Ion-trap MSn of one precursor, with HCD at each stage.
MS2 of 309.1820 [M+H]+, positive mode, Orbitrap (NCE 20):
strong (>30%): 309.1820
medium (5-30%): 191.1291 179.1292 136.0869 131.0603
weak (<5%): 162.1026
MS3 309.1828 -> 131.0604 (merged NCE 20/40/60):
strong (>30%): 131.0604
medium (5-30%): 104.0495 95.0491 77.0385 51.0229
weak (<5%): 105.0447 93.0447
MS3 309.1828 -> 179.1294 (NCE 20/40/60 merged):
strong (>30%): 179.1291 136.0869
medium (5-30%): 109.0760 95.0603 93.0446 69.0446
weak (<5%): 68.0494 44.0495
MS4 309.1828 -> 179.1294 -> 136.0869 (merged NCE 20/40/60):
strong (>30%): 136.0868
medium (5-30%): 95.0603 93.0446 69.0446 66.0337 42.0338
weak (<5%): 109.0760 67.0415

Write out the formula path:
C17H21N6+ -(C9H14N4)-> C8H7N2+
C17H21N6+ -(C8H6N2)-> C9H15N4+ -(C2H5N)-> C7H10N3+
{"formula": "C17H20N6", "smiles": "Cc1nccc(N2CCN(Cc3nc4ccccc4[nH]3)CC2)n1"}
